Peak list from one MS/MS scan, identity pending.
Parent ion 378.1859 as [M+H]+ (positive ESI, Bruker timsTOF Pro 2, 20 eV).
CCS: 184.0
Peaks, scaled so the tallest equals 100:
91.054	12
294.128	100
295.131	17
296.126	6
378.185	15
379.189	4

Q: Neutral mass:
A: 377.1773
Q: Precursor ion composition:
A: C19H28N3O3S+
Q: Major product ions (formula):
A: 294.128 C14H20N3O2S+; 91.054 C7H7+
Q: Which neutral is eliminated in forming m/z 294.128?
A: C5H8O
Q: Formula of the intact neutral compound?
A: C19H27N3O3S
Q: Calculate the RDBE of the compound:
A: 8
Q: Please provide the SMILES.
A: CCC(C)n1cnc(S(=O)(=O)N(Cc2ccccc2)C(CO)C2CC2)c1
Q: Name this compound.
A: N-benzyl-1-(butan-2-yl)-N-(1-cyclopropyl-2-hydroxyethyl)-1H-imidazole-4-sulfonamide
